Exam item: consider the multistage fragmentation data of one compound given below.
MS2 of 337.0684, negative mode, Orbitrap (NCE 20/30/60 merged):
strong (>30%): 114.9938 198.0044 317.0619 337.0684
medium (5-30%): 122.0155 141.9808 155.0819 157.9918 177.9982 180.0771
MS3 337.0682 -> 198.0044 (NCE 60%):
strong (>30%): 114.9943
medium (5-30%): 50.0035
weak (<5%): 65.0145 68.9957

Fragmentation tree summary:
C12H13ClF3N4O2- -(C7H9NO2)-> C5H4ClF3N3-
1. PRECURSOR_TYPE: [M-H]-
2. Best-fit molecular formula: C12H14ClF3N4O2
3. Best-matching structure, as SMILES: O=C(CC1CCCC(=O)N1)Nc1nn(CC(F)(F)F)cc1Cl
